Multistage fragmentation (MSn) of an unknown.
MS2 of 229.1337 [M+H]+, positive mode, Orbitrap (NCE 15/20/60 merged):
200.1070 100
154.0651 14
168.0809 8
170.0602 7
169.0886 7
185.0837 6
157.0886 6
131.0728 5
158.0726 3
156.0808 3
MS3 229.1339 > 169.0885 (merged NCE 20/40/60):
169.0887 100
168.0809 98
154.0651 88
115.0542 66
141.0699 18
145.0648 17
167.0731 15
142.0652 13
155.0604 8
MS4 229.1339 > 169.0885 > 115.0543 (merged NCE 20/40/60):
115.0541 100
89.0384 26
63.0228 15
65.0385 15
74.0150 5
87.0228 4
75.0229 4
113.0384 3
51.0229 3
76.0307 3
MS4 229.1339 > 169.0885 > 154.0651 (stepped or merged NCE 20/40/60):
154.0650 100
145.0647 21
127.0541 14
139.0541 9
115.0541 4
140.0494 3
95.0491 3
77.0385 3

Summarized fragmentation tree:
C14H17N2O+ -(C2H6NO)-> C12H11N+ -(CH3)-> C11H8N+
Formula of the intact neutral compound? C14H16N2O
Compound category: Indoles
Please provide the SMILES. COc1ccc2[nH]cc(C3=CCNCC3)c2c1
